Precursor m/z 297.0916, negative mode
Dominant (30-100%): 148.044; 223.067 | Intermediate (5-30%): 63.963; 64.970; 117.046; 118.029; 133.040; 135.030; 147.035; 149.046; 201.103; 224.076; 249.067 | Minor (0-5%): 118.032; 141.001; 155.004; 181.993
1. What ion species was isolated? [M-H]-
2. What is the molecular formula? C13H18N2O4S
3. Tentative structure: CONC(=O)c1cccc(S(=O)(=O)NC2CCCC2)c1
4. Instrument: Bruker timsTOF Pro 2
5. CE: 40 eV
6. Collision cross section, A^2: 173.0
